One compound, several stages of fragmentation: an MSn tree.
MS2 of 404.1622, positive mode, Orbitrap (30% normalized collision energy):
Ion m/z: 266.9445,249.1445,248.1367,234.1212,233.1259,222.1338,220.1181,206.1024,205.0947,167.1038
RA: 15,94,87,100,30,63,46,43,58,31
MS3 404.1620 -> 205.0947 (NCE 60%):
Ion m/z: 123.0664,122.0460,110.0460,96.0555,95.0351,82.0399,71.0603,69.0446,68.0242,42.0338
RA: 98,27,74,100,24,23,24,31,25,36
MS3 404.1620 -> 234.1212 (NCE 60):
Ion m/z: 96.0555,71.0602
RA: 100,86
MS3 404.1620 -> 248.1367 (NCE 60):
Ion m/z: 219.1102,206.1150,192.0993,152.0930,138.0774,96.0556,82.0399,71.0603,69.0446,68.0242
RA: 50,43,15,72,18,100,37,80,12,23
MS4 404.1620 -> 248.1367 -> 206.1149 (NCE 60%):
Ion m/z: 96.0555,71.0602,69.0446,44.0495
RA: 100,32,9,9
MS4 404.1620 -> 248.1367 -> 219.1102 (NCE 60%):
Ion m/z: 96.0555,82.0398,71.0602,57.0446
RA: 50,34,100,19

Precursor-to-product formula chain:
C16H22N9O2S+ -(C9H13NO2S)-> C7H9N8+
C16H22N9O2S+ -(C8H10O2S)-> C8H12N9+
C16H22N9O2S+ -(C7H8O2S)-> C9H14N9+ -(CH2N2)-> C8H12N7+
C16H22N9O2S+ -(C7H8O2S)-> C9H14N9+ -(CH3N)-> C8H11N8+
Q: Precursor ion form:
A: [M+H]+
Q: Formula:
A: C16H21N9O2S
Q: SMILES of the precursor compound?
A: Cc1ccc(S(=O)(=O)N(c2nc(N(C)C)nc(N(C)C)n2)n2cnnc2)cc1
